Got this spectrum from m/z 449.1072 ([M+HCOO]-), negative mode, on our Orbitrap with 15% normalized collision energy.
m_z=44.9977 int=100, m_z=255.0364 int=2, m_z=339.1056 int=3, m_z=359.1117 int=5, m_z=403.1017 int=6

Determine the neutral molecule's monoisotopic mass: 404.1096. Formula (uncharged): C19H15F3N4O3. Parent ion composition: C20H16F3N4O5-. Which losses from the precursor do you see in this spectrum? CH2O2 (formic acid from the adduct) to 403.1017. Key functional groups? carboxylic acid, primary amine, benzene ring, pyridine, pyrrolidine, aryl fluoride. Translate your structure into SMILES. NC1CCN(c2nc3c(cc2F)c(=O)c(C(=O)O)cn3-c2ccc(F)cc2F)C1. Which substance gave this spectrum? Tosufloxacin.
